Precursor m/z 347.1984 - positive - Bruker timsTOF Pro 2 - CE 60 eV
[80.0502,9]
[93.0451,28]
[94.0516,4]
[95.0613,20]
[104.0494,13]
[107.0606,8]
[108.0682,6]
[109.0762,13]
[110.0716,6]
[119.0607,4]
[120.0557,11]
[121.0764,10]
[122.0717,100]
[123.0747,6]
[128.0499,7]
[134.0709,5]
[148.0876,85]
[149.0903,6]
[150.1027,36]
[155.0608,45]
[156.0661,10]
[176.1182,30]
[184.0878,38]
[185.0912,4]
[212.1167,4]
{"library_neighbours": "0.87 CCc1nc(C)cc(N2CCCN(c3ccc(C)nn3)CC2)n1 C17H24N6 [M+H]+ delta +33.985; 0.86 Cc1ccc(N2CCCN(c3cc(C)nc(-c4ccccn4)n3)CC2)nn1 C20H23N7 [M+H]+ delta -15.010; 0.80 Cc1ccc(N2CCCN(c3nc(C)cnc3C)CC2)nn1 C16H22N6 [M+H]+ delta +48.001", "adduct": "[M+H]+", "formula": "C20H22N6", "precursor_ion": "C20H23N6+", "smiles": "c1cccc(-c2nccc(N3CCCN(c4ccc(C)nn4)CC3)n2)c1"}
